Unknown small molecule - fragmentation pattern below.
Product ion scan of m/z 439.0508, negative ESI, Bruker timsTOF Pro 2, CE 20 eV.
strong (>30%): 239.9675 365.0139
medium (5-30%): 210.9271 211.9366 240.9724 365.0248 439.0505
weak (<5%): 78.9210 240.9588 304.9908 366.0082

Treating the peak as [M+HCOO]- leaves a neutral of 439.0508 - 44.9982 = 394.0526 Da.
Allowing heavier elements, C17H19BrN2O4 fits at -0.6 ppm (RDBE 9).
Annotated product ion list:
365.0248 C16H16BrNO4-, loss of C2H4NO2
365.0139 C15H14BrN2O4-, loss of C3H6O2
304.9908 C13H10BrN2O2-, loss of C5H10O4
239.9675 C9H7BrNO2-, loss of C9H13NO4
211.9366 C7H3BrNO2-, loss of C11H17NO4
Answer: 3-bromo-4-[2-(3-cyclopropyl-3-hydroxyazetidin-1-yl)-2-oxoethoxy]-5-ethoxybenzonitrile; C17H19BrN2O4; CCOc1cc(C#N)cc(Br)c1OCC(=O)N1CC(O)(C2CC2)C1
